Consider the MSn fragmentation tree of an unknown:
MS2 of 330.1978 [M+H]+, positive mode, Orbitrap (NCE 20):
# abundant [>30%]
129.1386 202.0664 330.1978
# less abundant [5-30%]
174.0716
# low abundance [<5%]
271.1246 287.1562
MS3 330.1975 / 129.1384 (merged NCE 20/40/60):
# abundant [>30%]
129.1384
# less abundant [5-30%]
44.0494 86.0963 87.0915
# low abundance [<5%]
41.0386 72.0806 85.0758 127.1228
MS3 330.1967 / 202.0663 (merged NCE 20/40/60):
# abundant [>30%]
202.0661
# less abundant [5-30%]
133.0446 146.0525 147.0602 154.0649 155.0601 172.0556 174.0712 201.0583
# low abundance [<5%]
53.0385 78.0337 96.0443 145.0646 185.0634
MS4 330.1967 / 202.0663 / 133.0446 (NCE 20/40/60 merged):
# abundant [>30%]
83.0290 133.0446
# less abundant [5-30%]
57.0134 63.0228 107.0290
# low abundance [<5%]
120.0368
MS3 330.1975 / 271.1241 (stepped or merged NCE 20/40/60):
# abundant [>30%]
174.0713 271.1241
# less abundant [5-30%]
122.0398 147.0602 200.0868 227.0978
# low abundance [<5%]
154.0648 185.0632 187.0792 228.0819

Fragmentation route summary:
C19H25FN3O+, minus C12H8FNO gives C7H17N2+
C19H25FN3O+, minus C7H16N2 gives C12H9FNO+
C19H25FN3O+, minus C3H9N gives C16H16FN2O+
Which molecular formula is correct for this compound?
C19H24FN3O
Enter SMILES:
CCCN1CCN(C(=O)Cc2cccn2-c2ccc(F)cc2)CC1
What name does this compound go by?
2-[1-(4-FLUOROPHENYL)-1H-PYRROL-2-YL]-1-(4-PROPYLPIPERAZIN-1-YL)ETHAN-1-ONE
